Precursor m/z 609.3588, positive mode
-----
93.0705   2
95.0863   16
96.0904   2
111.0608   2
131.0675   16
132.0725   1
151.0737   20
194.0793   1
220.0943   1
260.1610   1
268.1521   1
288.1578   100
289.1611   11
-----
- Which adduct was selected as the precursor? [2M+H]+
- Based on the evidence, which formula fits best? C15H23F3N2O
- Please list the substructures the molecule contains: amide; primary amine; trifluoromethyl
- SMILES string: NC1CC2CC(C(=O)NCC3(C(F)(F)F)CCCC3)CC12
- Which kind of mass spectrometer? Bruker timsTOF Pro 2
- Which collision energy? 60 eV
- Collision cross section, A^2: 242.9
